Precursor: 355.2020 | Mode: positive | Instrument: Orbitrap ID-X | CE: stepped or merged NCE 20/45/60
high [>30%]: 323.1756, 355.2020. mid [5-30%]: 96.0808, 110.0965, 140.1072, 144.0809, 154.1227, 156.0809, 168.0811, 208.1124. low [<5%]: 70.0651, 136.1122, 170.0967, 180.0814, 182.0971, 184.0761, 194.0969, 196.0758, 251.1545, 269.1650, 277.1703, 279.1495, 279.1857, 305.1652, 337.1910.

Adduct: [M+H]+
Formula: C21H26N2O3
Class: Alkaloids and derivatives > Aspidospermatan-type alkaloids
Name: Minovincinine
Smiles: COC(=O)C1=C2Nc3ccccc3C23CCN2CCCC(C(C)O)(C1)C23
